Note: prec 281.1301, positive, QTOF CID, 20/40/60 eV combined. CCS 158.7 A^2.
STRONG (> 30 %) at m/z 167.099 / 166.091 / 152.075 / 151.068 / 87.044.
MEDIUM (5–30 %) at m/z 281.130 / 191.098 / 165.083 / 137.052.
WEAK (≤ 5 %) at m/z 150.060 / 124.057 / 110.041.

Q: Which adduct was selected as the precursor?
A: [M+H]+
Q: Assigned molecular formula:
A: C14H17FN2O3
Q: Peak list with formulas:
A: 167.099 C9H12FN2+, 152.075 C8H9FN2+, 87.044 C4H7O2+
Q: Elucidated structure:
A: CN1CCN(C(=O)C2COCCO2)c2cc(F)ccc21
